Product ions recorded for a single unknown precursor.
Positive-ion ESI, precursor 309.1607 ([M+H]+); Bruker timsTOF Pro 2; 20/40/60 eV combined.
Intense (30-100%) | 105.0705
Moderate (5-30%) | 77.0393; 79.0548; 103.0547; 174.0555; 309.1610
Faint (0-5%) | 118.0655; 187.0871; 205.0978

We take [M+H]+, so the intact neutral weighs 309.1607 - 1.0073 = 308.1534 Da.
formula_candidates=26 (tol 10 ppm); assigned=C19H20N2O2; error=+3.1 ppm; rdbe=11
Fragment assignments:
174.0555 C10H8NO2+, loss of C9H13N
105.0705 C8H9+, loss of C11H12N2O2
103.0547 C8H7+, loss of C11H14N2O2
79.0548 C6H7+, loss of C13H14N2O2
77.0393 C6H5+, loss of C13H16N2O2; phenyl
Everything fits Cc1ccc(CN(C)C(=O)c2ccc3c(c2)CCC(=O)N3)cc1, a C19H20N2O2 molecule.
